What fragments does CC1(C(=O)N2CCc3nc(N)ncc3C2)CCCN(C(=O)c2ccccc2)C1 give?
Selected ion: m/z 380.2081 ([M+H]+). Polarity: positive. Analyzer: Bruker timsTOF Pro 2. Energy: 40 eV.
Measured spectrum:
105.034   100 [C7H5O+]
202.123   20 [C13H16NO+]
134.072   14 [C7H8N3+]
77.039   8 [C6H5+]
107.061   2 [C6H7N2+]
92.050   2 [C6H6N+]
